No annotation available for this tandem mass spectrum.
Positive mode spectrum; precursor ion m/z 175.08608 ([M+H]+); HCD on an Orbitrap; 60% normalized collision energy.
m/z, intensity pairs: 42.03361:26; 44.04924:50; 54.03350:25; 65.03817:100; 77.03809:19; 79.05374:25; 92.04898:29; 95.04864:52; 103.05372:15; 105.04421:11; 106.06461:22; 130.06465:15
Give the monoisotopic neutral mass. 174.0793. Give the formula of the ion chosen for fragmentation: C10H11N2O+. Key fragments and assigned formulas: 92.04898 C6H6N+, 44.04924 C2H6N+, 42.03361 C2H4N+. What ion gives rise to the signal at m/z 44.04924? C2H6N+. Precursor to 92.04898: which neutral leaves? C4H5NO. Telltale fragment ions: 77.03809 = phenyl. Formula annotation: C10H10N2O. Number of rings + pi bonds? 7. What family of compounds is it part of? Pyrazolines. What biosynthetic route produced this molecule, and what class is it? Alkaloids; Anthranilic acid alkaloids. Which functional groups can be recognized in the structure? lactam; benzene ring. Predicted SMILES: CC1=NN(c2ccccc2)C(=O)C1. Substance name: edaravone.
